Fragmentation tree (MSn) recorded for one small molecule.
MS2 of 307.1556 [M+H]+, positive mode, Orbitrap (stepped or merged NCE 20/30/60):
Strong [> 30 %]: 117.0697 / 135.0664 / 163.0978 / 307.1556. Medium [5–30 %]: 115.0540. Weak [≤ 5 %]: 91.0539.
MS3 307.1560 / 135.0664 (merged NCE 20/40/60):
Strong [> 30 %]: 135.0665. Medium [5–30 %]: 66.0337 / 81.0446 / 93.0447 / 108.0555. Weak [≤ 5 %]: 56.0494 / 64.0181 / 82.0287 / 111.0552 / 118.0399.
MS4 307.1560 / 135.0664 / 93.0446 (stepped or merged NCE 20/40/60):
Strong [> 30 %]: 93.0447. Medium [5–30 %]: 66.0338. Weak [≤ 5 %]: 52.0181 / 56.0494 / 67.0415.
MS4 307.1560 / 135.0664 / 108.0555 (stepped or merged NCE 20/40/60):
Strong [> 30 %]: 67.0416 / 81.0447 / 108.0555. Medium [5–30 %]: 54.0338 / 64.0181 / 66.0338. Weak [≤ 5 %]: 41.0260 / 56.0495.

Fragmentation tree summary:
C18H19N4O+, minus C12H12O gives C6H7N4+, minus CH2N2 gives C5H5N2+
C18H19N4O+, minus C12H12O gives C6H7N4+, minus CHN gives C5H6N3+
Molecular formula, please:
C18H18N4O
Enter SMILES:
CCn1c(NC(=O)C2Cc3ccccc3C2)nc2cccnc21
